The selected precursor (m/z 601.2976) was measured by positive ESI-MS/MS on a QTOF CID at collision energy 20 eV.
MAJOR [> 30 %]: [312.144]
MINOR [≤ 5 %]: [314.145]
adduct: [2M+Na]+
formula: C14H19N5O2
